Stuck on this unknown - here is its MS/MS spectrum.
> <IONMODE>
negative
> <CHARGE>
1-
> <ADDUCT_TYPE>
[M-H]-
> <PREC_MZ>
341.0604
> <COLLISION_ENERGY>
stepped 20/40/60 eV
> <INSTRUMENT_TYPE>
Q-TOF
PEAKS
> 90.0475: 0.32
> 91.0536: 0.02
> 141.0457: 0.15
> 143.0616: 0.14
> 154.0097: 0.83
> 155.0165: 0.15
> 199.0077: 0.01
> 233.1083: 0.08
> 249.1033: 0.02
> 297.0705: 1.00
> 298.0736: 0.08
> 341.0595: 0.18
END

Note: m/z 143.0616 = C9H7N2-
Which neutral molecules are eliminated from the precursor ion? CO2 (carbon dioxide) to 297.0705
What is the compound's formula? C17H14N2O4S
Tentative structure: Cc1cc(S(=O)(=O)N2CCc3ccc(C#N)cc32)ccc1C(=O)O
